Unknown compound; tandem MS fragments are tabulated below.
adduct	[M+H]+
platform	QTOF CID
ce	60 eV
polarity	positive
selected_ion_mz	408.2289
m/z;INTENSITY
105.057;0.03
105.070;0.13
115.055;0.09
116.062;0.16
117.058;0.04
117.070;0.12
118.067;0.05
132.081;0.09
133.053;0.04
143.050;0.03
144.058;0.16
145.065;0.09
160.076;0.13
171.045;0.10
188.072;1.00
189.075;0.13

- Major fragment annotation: 188.072 C11H10NO2+, 116.062 C9H8+, 105.070 C8H9+
- Elemental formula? C24H29N3O3
- Functional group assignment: amide, lactam, alcohol, tertiary amine, benzene ring, piperidine
- What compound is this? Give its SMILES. N1C(=O)CCCc2cc(C(=O)NCc3ccccc3CN3CCC(O)CC3)ccc21
